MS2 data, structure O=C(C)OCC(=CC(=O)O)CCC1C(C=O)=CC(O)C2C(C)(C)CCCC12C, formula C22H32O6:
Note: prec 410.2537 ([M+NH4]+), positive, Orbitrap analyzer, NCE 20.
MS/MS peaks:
**ABUNDANT, >30%** 333.2061; 315.1958; 297.1851
**LESS ABUNDANT, 5-30%** 375.2173; 357.2059; 285.1855; 269.1902; 215.1065
